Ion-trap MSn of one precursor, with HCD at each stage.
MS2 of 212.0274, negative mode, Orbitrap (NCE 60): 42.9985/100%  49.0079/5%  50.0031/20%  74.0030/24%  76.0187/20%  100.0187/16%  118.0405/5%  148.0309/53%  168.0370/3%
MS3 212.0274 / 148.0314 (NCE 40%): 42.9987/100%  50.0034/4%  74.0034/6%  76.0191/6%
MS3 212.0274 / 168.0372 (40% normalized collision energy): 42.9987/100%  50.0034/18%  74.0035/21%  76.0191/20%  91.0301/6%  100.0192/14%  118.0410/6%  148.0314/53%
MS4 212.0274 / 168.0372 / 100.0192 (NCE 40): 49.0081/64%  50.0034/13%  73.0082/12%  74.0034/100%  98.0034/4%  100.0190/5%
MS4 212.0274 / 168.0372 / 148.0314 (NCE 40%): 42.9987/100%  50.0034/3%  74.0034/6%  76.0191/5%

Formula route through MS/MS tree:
C8H4F2N3O2-, minus CHFO2 gives C7H3FN3-
C8H4F2N3O2-, minus CO2 gives C7H4F2N3-, minus FH gives C7H3FN3-
Note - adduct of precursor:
[M-H]-
Anyone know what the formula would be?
C8H5F2N3O2
What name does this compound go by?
3-(difluoromethyl)-[1,2,4]triazolo[4,3-a]pyridine-6-carboxylic acid
What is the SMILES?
O=C(O)c1ccc2nnc(C(F)F)n2c1
